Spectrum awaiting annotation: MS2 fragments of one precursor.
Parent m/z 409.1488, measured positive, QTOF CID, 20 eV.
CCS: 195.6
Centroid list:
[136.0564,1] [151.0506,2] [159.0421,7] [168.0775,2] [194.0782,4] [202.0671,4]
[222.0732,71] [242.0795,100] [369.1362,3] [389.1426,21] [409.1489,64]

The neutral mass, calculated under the [M+H]+ assumption, is 409.1488 - 1.0073 = 408.1415 Da.
Accurate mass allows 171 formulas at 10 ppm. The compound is C19H19F3N4O3 (+1.5 ppm, 11 rings plus double bonds).
Annotated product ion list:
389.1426 C19H19F2N4O3+, loss of hydrogen fluoride (FH)
369.1362 C19H18FN4O3+, loss of F2H2
242.0795 C12H11F3NO+, loss of C7H9N3O2
159.0421 C8H6F3+, loss of C11H14N4O3
Rough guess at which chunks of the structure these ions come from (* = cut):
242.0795 *C1CC(=O)N(Cc2ccccc2C(F)(F)F)C1
159.0421 *Cc1ccccc1C(F)(F)F
Solution: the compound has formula C19H19F3N4O3 and SMILES CCn1nc(C(=O)NC2CC(=O)N(Cc3ccccc3C(F)(F)F)C2)ccc1=O.
Stereochemistry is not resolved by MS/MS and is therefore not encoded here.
